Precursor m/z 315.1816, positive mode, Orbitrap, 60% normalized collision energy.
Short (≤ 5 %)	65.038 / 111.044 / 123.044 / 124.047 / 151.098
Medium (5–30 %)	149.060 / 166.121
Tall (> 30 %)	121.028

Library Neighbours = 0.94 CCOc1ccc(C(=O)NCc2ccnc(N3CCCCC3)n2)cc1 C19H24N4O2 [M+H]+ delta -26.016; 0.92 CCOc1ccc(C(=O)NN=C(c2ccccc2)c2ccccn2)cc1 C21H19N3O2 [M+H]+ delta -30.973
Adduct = [M+H]+
Formula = C17H22N4O2
Fragments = 166.121 C8H14N4+; 149.060 C9H9O2+; 121.028 C7H5O2+; 65.038 C5H5+
Groups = amide, benzene ring, pyrimidine
Smiles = CCOc1ccc(C(=O)NCc2cc(C)nc(N(C)C)n2)cc1
